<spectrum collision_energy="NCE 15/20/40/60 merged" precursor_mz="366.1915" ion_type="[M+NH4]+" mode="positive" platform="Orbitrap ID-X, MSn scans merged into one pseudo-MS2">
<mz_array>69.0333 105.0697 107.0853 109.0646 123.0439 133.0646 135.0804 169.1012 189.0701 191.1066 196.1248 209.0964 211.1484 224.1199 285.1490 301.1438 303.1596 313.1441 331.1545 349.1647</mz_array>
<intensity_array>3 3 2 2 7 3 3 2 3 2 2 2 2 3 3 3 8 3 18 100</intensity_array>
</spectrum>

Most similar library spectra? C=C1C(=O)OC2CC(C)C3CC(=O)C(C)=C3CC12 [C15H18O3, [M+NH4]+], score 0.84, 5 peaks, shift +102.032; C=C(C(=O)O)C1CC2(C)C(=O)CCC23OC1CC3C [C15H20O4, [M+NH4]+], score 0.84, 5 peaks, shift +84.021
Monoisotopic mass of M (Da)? 348.1573
State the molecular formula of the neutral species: C19H24O6
Molecule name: Eurycomalactone
Please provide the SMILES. CC1=CC(=O)C(O)C2(C)C1CC(=O)C1(C)C3C(=O)OC(C3C)C(O)C12
